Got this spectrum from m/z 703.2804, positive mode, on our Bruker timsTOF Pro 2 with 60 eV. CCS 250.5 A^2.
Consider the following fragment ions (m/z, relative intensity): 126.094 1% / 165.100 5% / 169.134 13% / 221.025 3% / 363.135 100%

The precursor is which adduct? [2M+Na]+. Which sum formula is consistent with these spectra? C16H24N2O4S. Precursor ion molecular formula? C32H48N4NaO8S2+. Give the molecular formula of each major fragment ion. 363.135 C16H24N2NaO4S+, 221.025 C9H10NaO3S+, 169.134 C9H17N2O+, 165.100 C7H14N2NaO+. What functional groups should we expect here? amide, sulfone, methoxy, tertiary amine, benzene ring, piperidine. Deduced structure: COc1cccc(S(=O)(=O)CCN2CCCC(NC(C)=O)C2)c1.
